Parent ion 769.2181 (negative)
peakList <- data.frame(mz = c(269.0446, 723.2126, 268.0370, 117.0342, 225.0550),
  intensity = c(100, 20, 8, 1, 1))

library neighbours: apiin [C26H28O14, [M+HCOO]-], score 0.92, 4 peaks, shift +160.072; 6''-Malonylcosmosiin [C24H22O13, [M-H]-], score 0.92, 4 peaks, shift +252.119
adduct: [M+HCOO]-
formula: C33H40O18
fragments: 723.2126 C33H39O18-; 269.0446 C15H9O5-; 268.0370 C15H8O5-
class: Flavonoids / Flavonoid glycosides
np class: Shikimates and Phenylpropanoids / Flavonoids
smiles: C1(Oc2cc(O)c3c(=O)cc(-c4ccc(O)cc4)oc3c2)OC(COC2OC(C)C(O)C(O)C2O)C(O)C(O)C1OC1OC(C)C(O)C(O)C1O
name: Ligustroflavone
main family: Oleaceae
instrument: Orbitrap ID-X
collision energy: NCE 15/20/60 merged
